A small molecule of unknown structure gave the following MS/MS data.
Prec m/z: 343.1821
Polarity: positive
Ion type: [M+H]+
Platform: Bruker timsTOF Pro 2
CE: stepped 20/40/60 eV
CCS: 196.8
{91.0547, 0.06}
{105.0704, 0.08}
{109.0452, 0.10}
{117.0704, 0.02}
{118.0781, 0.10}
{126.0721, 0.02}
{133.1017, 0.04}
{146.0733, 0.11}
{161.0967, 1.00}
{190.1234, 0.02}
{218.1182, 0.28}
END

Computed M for [M+H]+: 343.1821 - 1.0073 = 342.1748
46 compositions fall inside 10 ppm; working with C20H23FN2O2 (+1.4 ppm; RDBE 10).
Here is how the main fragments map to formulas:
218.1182 C13H16NO2+, loss of C7H8FN
133.1017 C10H13+, loss of C10H11FN2O2
118.0781 C9H10+, loss of C11H14FN2O2
109.0452 C7H6F+, loss of C13H18N2O2; fluorobenzyl
91.0547 C7H7+, loss of C13H17FN2O2; benzyl/tropylium
Annotation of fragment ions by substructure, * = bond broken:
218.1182 *C(=O)CNC(=O)c1ccc(C(C)(C)C)cc1
133.1017 *c1ccc(C(C)(C)C)cc1
109.0452 *Cc1ccc(F)cc1
91.0547 *Cc1ccc(*)cc1
Here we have 2-[(4-tert-butylphenyl)formamido]-N-[(4-fluorophenyl)methyl]acetamide, C20H23FN2O2, whose SMILES is CC(C)(C)c1ccc(C(=O)NCC(=O)NCc2ccc(F)cc2)cc1.
